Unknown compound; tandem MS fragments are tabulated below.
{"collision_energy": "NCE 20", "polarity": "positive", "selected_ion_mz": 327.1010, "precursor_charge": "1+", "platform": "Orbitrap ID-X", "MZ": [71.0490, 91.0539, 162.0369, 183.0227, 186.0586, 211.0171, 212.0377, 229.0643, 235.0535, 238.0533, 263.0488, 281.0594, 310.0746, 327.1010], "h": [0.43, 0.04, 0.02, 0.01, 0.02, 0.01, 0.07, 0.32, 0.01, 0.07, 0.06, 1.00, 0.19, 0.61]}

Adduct [M+H]+ -> M = 327.1010 - 1.0073 = 326.0937 Da
Within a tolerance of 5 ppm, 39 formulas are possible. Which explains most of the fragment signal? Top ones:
C14H18N2O5S +0.2 ppm, 100%
C12H20F2N2O2S2 +0.9 ppm, 98%
C16H15N4O2P +1.4 ppm, 97%
The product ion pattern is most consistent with C14H18N2O5S (mass error +0.2 ppm, RDBE 7).
Fragment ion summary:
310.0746 C14H16NO5S+, loss of ammonia (H3N)
281.0594 C12H13N2O4S+, loss of ethanol (C2H6O)
263.0488 C12H11N2O3S+, loss of C2H8O2
238.0533 C11H12NO3S+, loss of C3H7NO2
229.0643 C9H13N2O3S+, loss of C5H6O2
212.0377 C9H10NO3S+, loss of C5H9NO2
71.0490 C4H7O+, loss of C10H12N2O4S
Structural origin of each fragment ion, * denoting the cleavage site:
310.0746 *C(=O)c1c(NC(=O)C2CCCO2)sc(C(=O)OCC)c1C
281.0594 *C(=O)c1sc(NC(=O)C2CCCO2)c(C(N)=O)c1C
229.0643 *Nc1sc(C(=O)OCC)c(C)c1C(N)=O
212.0377 *c1sc(C(=O)OCC)c(C)c1C(N)=O
Compound: ethyl 4-carbamoyl-3-methyl-5-[(tetrahydrofuran-2-ylcarbonyl)amino]thiophene-2-carboxylate. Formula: C14H18N2O5S. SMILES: CCOC(=O)c1sc(NC(=O)C2CCCO2)c(C(N)=O)c1C.
